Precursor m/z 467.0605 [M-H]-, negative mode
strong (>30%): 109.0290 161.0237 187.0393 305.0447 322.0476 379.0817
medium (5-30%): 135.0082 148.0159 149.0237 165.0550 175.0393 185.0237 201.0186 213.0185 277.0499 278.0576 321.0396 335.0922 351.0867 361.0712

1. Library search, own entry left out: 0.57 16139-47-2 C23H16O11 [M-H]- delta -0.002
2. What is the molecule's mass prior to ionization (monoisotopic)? 468.0693
3. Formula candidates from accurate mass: C16H25Cl2F2O7P (-1.1 ppm), C23H16O11 (-3.2 ppm), C19H21ClN4O4S2 (-3.2 ppm); 234 CHNOPSFCl formulas within 5 ppm
4. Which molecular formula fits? C23H16O11
5. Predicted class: Benzopyrans / 1-benzopyrans
6. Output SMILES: O=C(O)c1cc(=O)c2c(OCC(O)COc3cccc4oc(C(=O)O)cc(=O)c34)cccc2o1
7. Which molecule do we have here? cromolyn
8. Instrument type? Orbitrap ID-X
9. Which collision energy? NCE 30%
